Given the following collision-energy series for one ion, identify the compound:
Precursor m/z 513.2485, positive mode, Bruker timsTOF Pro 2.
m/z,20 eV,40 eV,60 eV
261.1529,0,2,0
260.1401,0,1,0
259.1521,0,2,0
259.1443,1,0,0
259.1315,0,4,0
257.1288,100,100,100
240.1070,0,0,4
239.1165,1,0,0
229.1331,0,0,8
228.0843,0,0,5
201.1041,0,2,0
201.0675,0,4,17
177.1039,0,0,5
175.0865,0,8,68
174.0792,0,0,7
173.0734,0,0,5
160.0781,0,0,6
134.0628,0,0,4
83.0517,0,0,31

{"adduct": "[2M+H]+", "fragments": "257.1288 C15H17N2O2+; 201.0675 C11H9N2O2+; 83.0517 C5H7O+", "formula": "C15H16N2O2", "smiles": "C(=O)(Nc1cccc2c(=O)n(C)ccc12)C1CC1C"}
